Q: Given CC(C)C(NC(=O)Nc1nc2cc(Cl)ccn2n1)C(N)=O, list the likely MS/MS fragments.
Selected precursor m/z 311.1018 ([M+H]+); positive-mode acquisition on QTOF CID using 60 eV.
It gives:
72.082 = 3% / 92.037 = 6% / 93.043 = 6% / 99.996 = 3% / 101.004 = 3% / 111.995 = 7% / 127.007 = 5% / 153.010 = 20% / 153.992 = 4% / 160.039 = 13% / 169.029 = 6% / 195.008 = 100%
CCS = 252.6
